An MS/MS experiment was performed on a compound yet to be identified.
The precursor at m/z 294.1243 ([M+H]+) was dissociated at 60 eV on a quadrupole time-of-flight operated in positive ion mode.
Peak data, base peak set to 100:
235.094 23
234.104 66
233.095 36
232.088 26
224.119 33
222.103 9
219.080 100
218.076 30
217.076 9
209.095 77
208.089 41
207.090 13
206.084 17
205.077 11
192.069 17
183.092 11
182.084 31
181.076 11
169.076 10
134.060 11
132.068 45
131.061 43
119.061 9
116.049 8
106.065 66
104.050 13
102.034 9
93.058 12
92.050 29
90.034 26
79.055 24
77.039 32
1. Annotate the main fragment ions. 234.104 C15H12N3+; 232.088 C15H10N3+; 224.119 C14H14N3+; 208.089 C13H10N3+; 206.084 C14H10N2+; 131.061 C8H7N2+; 106.065 C7H8N+; 77.039 C6H5+
2. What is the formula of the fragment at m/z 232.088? C15H10N3+
3. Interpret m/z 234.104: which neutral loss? C2H4O2
4. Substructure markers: 77.039 = phenyl
5. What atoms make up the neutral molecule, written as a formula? C17H15N3O2
6. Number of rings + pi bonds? 12
7. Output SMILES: CC(=O)Nc1cc(C)ccc1-c1nc2ccccc2nc1O
